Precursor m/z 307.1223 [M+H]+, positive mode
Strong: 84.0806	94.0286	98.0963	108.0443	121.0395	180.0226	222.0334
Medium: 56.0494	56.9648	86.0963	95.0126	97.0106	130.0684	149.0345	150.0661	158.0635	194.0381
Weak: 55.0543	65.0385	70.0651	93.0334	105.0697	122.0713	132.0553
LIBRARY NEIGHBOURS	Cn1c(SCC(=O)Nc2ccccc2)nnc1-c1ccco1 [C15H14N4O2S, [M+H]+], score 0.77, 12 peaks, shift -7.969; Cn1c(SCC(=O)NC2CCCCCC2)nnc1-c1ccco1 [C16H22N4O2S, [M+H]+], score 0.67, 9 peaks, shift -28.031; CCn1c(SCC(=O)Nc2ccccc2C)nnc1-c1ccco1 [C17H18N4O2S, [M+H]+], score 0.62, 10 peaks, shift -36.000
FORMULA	C14H18N4O2S
FRAGMENTS	222.0334 C9H8N3O2S+; 194.0381 C8H8N3OS+; 180.0226 C7H6N3OS+; 150.0661 C7H8N3O+; 130.0684 C6H12NS+; 98.0963 C6H12N+; 84.0806 C5H10N+; 56.0494 C3H6N+
SMILES	Cn1c(SCC(=O)N2CCCCC2)nnc1-c1ccco1
INSTRUMENT	Orbitrap ID-X
COLLISION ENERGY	NCE 60%
